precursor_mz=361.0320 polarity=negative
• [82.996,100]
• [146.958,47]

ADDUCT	[M-H]-
FORMULA	C16H14N2O4S2
SMILES	Cc1occc1C(=O)Nc1ccccc1NS(=O)(=O)c1cccs1
INSTRUMENT	Bruker timsTOF Pro 2
COLLISION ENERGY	40 eV
CCS	178.7
